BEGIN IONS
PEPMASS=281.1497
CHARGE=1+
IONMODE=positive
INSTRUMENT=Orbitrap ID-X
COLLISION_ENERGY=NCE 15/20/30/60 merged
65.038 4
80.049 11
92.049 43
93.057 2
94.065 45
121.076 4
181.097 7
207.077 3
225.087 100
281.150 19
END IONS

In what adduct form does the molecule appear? [M+H]+
Provide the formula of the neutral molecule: C14H20N2O4
Give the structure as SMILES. CC(C)(C)OC(=O)N(CCC(=O)O)Cc1cccnc1
